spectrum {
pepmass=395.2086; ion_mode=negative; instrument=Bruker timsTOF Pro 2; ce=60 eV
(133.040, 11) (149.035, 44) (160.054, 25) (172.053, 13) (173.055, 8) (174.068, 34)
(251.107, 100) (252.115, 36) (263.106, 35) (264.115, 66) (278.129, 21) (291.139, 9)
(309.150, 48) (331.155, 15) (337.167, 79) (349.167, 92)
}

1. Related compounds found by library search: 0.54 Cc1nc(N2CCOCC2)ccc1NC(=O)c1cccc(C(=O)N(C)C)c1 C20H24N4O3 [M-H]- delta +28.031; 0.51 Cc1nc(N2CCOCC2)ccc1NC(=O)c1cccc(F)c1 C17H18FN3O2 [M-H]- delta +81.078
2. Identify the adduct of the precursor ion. [M-H]-
3. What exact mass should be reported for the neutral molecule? 396.2161
4. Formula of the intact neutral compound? C22H28N4O3
5. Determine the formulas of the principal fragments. 349.167 C20H21N4O2-; 337.167 C19H21N4O2-; 264.115 C16H14N3O-; 252.115 C15H14N3O-; 174.068 C9H8N3O-
6. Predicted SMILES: c1(NC(=O)c2cccc(CN3CCOCC3)c2)ccc(N2CCOCC2)nc1C
